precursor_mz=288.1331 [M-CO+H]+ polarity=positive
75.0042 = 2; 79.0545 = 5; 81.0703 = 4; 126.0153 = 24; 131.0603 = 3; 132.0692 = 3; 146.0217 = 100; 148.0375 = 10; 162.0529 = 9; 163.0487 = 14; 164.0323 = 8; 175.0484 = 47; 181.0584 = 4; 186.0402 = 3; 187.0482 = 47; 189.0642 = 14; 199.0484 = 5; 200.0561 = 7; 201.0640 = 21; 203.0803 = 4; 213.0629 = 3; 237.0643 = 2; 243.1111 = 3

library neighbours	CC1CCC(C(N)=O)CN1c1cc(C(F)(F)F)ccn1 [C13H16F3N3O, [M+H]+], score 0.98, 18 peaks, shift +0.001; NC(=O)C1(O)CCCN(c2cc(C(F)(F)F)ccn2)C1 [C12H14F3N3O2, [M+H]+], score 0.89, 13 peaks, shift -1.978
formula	C16H17N3O4
groups	carboxylic acid; amide; benzene ring; pyrazole
smiles	CCn1ccc(C(=O)N2CCOc3ccccc3C2C(=O)O)n1
name	4-(1-ethyl-1H-pyrazole-3-carbonyl)-2,3,4,5-tetrahydro-1,4-benzoxazepine-5-carboxylic acid
instrument	Bruker timsTOF Pro 2
collision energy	60 eV
ccs	158.6
